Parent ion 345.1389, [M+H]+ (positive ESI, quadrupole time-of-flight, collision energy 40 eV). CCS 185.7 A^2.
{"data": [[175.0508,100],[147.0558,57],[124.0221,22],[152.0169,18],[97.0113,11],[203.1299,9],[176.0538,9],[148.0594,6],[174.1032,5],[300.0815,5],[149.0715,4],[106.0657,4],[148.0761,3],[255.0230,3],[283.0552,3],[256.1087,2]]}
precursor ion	C17H21N4O2S+
fragments	175.0508 C9H7N2O2+; 147.0558 C8H7N2O+; 124.0221 C6H6NS+
formula	C17H20N4O2S
rdbe	10
smiles	CN(C)Cc1ccc(C(N)=O)cc1NC(=O)c1scnc1C1CC1
